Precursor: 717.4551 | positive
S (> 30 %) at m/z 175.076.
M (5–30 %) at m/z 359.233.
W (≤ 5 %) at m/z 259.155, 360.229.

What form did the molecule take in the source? [2M+H]+
What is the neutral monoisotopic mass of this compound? 358.2256
Formula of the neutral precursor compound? C21H30N2O3
Which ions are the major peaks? 359.233 C21H31N2O3+; 175.076 C11H11O2+
Q: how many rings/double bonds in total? 8
Compound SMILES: O1c2ccc(C(=O)N3CCC(N4CCCOCC4)CC3)cc2CC1(C)C
Identified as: 4-[1-(2,2-dimethyl-2,3-dihydro-1-benzofuran-5-carbonyl)piperidin-4-yl]-1,4-oxazepane
Instrument: Bruker timsTOF Pro 2
Collision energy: 60 eV
Collision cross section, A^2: 280.1
